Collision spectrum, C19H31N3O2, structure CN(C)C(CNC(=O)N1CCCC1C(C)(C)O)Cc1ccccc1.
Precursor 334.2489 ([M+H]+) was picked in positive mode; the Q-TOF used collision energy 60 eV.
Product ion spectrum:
- strong: 91.0546
- medium: 84.0812 96.0811 97.0891 110.0967 112.1126 115.0545 117.0703 138.0921
- weak: 95.0859 113.0713
Collision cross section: 185.4
